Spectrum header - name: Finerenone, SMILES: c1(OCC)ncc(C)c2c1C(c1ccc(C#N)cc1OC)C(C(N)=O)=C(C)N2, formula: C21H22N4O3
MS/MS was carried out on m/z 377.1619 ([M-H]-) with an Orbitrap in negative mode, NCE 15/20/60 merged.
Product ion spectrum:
   ProductMz           RA
-------------------------
     41.9980           39
    102.0343            6
    172.0633            2
    244.1083          100
